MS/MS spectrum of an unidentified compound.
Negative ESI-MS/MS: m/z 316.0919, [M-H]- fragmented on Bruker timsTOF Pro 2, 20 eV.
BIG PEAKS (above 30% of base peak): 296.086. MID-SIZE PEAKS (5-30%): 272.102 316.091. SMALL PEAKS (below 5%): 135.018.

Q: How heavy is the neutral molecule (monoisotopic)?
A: 317.0987
Q: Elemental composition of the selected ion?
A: C13H13F3N3O3-
Q: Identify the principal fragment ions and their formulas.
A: 296.086 C13H12F2N3O3-; 272.102 C12H13F3N3O-
Q: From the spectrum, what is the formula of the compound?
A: C13H14F3N3O3
Q: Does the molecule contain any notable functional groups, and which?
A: carboxylic acid, amide, pyrrolidine, pyrazole, trifluoromethyl
Q: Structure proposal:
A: O=C(c1[nH]ncc1C(F)(F)F)N1CCC2(C(=O)O)CCCC12
